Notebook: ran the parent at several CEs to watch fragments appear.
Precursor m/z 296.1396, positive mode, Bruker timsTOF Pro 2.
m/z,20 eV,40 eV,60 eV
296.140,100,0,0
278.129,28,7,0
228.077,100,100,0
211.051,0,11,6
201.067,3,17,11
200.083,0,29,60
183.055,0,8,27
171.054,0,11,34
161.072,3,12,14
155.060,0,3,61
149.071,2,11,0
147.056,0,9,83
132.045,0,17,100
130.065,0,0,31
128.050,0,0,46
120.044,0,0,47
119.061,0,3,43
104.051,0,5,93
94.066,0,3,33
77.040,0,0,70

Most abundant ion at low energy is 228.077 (C12H10N3O2+); at high energy it is 132.045 (C8H6NO+).
Question: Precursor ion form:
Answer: [M+H]+
Question: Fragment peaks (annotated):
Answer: 278.129 C17H16N3O+, 228.077 C12H10N3O2+, 211.051 C12H7N2O2+, 201.067 C11H9N2O2+, 200.083 C11H10N3O+, 183.055 C11H7N2O+, 171.054 C10H7N2O+, 161.072 C9H9N2O+
Question: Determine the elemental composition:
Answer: C17H17N3O2
Question: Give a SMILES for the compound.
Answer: N#CC1(C(=O)Nc2ccc3c(c2)CC(=O)N3)CC12CCCC2
